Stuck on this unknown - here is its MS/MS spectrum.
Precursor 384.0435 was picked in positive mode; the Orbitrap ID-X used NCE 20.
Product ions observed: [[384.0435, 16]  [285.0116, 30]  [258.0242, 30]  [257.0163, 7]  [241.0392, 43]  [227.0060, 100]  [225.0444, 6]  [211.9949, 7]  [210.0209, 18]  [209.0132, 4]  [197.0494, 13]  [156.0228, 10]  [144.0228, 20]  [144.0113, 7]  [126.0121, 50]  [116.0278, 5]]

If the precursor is [M+H]+, then M = 384.0435 - 1.0073 = 383.0362 Da.
Formula: C13H13N5O5S2, +1.1 ppm, RDBE 10 (one of 90 candidates at 5 ppm).
Peak-by-peak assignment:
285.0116 C9H9N4O3S2+, loss of C4H5NO2
241.0392 C8H9N4O3S+, loss of C5H5NO2S
227.0060 C7H7N4OS2+, loss of C6H7NO4
197.0494 C7H9N4OS+, loss of C6H5NO4S
156.0228 C5H6N3OS+, loss of C8H8N2O4S
144.0228 C4H6N3OS+, loss of C9H8N2O4S
126.0121 C4H4N3S+, loss of C9H10N2O5S
Identified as ceftizoxime (C13H13N5O5S2); SMILES: CON=C(C(=O)NC1C(=O)N2C(C(=O)O)=CCSC12)c1csc(N)n1
